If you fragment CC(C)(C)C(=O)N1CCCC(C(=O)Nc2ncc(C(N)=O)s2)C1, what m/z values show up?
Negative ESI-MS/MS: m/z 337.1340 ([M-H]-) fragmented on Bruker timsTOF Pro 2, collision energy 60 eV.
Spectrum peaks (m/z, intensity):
126.093   999 / 141.000   971 / 97.995   536 / 236.141   493 / 99.002   423 / 99.082   262 / 100.076   108 / 101.060   107 / 70.984   93 / 114.997   91 / 142.009   57 / 95.024   37 / 168.139   34 / 65.014   27 / 109.041   25 / 68.002   23 / 196.017   22 / 111.004   20.
